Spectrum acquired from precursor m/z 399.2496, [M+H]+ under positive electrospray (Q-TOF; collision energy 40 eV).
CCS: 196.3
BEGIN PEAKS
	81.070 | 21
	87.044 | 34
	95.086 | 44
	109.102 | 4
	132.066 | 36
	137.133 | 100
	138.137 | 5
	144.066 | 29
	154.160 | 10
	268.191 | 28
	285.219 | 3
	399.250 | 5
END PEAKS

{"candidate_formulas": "C17H35FN2O7 (-1.3 ppm), C20H34N2O6 (+1.6 ppm), C13H35ClN10S (-8.1 ppm), C25H34O4 (-8.5 ppm); 52 CHNOPSFCl formulas within 10 ppm", "formula": "C20H34N2O6", "fragments": "144.066 C6H10NO3+, 137.133 C10H17+, 132.066 C5H10NO3+, 95.086 C7H11+, 87.044 C4H7O2+", "smiles": "CC1(C)CC(NC(=O)C2COCCO2)CC(C)(CNC(=O)C2COCCO2)C1", "name": "N-{[5-(1,4-dioxane-2-amido)-1,3,3-trimethylcyclohexyl]methyl}-1,4-dioxane-2-carboxamide"}
